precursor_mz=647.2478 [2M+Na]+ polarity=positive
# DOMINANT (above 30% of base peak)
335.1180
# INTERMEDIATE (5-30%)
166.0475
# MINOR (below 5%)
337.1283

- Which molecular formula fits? C15H18F2N2O3
- Formula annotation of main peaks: 166.0475 C6H9NNaO3+
- In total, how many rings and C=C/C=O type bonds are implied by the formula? 7
- Identify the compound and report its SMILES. COC(=O)CCCNC(=O)N1CCc2c(F)ccc(F)c2C1
- State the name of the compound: methyl 4-[(5,8-difluoro-1,2,3,4-tetrahydroisoquinoline-2-carbonyl)amino]butanoate
- Instrument: Bruker timsTOF Pro 2
- CE: 60 eV
- CCS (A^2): 233.8
